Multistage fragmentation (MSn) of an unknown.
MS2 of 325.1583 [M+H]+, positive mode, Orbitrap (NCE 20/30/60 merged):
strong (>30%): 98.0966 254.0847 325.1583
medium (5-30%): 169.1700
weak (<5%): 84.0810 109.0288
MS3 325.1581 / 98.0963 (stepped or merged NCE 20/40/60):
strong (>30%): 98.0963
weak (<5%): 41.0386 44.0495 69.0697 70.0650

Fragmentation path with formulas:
C16H25N2O3S+, minus C10H13NO3S gives C6H12N+
Q: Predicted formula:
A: C16H24N2O3S
Q: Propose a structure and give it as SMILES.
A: O=S(=O)(c1ccccc1O)N1CCC(CN2CCCC2)CC1
